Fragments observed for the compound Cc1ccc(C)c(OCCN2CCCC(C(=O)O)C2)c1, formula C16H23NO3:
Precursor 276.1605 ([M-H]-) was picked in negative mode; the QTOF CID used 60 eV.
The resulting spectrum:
m/z 106.043 (I 6) C7H6O-, m/z 120.056 (I 5) C8H8O-, m/z 121.065 (I 100) C8H9O-
CCS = 169.9
